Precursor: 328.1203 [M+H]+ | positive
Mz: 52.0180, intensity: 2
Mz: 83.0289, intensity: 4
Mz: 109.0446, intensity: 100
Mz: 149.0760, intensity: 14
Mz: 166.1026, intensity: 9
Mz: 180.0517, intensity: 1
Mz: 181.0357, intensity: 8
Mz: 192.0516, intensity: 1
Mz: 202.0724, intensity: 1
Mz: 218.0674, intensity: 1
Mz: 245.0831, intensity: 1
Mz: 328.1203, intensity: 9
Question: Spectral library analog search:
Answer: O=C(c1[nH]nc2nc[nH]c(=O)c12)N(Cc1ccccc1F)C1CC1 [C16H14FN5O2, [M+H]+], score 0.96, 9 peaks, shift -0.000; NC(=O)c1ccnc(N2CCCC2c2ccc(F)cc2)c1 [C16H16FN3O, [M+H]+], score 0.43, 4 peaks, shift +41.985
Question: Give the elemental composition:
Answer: C16H14FN5O2
Question: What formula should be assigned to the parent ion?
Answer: C16H15FN5O2+
Question: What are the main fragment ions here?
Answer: 166.1026 C10H13FN+, 149.0760 C10H10F+, 109.0446 C7H6F+
Question: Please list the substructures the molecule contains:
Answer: amide; benzene ring; pyrazole; pyrimidine; aryl fluoride
Question: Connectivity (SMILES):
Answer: Fc1ccccc1CN(C(=O)c1[nH]nc2c(=O)[nH]cnc12)C1CC1
Question: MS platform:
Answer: Orbitrap ID-X
Question: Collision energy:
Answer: stepped or merged NCE 20/30/60
